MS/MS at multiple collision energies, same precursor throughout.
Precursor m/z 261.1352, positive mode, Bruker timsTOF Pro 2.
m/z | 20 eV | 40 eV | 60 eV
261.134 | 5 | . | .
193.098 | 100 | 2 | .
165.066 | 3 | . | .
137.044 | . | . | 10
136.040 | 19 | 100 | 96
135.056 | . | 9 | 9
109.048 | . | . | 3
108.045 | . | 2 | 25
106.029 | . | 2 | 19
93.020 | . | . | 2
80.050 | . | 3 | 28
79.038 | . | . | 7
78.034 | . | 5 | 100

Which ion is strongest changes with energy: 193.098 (C10H13N2O2+) at the low end, 78.034 (C5H4N+) at the high end.
Precursor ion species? [M+H]+. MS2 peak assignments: 193.098 C10H13N2O2+; 136.040 C7H6NO2+; 108.045 C6H6NO+; 106.029 C6H4NO+; 80.050 C5H6N+; 78.034 C5H4N+. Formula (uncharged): C13H16N4O2. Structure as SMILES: COc1ncccc1C(=O)NCCCn1ccnc1. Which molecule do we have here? N-[3-(1H-imidazol-1-yl)propyl]-2-methoxypyridine-3-carboxamide.
